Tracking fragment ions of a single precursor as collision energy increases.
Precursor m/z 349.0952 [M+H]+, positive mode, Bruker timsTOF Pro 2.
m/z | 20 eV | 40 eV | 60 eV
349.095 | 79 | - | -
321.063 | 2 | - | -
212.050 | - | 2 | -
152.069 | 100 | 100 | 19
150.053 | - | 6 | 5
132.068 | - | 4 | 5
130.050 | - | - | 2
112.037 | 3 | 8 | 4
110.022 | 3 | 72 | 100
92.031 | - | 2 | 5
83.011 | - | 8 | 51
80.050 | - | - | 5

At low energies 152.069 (C6H9F3N+) dominates the spectrum; 110.022 (C3H3F3N+) does so at high energies.
- what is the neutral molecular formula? C13H15F3N4O2S
- Name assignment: 3-cyano-4-{[1-(2,2,2-trifluoroethyl)pyrrolidin-3-yl]amino}benzene-1-sulfonamide
- Propose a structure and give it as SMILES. N#Cc1cc(S(N)(=O)=O)ccc1NC1CCN(CC(F)(F)F)C1
